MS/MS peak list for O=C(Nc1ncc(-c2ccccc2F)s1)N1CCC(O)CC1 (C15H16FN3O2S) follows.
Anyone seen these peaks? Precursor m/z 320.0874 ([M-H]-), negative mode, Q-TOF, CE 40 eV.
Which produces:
320.088(850)
302.078(25)
219.003(84)
198.997(35)
193.024(745)
192.016(307)
172.011(411)
168.078(999)
166.013(46)
159.036(45)
147.015(459)
98.061(36)
Ion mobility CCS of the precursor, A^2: 178.4
